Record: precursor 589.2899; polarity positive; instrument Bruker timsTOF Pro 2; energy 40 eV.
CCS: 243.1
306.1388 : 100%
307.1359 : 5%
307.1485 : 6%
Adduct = [2M+Na]+
Neutral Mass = 283.1496
Formula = C14H19F2N3O
Precursor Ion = C28H38F4N6NaO2+
Fragments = 306.1388 C14H19F2N3NaO+
